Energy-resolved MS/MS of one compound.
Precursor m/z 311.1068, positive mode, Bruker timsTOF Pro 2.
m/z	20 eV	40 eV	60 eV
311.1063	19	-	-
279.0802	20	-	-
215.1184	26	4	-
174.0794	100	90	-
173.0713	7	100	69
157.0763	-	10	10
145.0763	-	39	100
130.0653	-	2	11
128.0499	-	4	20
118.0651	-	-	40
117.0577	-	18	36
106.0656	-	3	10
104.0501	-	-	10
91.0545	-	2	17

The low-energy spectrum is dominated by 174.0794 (C10H10N2O+), the high-energy spectrum by 145.0763 (C9H9N2+).
adduct	[M+H]+
formula	C14H18N2O4S
smiles	COC(C)CS(=O)(=O)Nc1cccc(-c2ncco2)c1C
